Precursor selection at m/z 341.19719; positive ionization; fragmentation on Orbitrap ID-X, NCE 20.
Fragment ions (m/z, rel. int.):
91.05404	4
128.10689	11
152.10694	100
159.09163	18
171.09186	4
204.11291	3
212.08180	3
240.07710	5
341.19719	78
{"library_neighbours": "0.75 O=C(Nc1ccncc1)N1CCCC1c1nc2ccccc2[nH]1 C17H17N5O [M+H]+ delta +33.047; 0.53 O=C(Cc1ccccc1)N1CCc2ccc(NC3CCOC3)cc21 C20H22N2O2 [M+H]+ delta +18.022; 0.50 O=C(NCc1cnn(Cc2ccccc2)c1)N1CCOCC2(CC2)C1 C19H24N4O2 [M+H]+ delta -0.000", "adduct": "[M+H]+", "neutral_mass": "340.1899", "formula": "C19H24N4O2", "precursor_ion": "C19H25N4O2+", "rdbe": "10", "smiles": "CNC(=O)c1cc2cc(NC(=O)C3CCN(C4CC4)CC3)ccc2[nH]1"}
